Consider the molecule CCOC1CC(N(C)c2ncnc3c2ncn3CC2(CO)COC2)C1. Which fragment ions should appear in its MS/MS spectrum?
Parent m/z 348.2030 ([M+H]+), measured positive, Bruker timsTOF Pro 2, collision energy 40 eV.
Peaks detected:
<peaks>
<peak mz="150.0785" i="61"/>
<peak mz="161.0829" i="18"/>
<peak mz="202.1093" i="71"/>
<peak mz="220.1199" i="25"/>
<peak mz="250.1302" i="100"/>
<peak mz="272.1508" i="40"/>
<peak mz="276.1460" i="27"/>
<peak mz="302.1608" i="32"/>
</peaks>
CCS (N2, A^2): 189.3
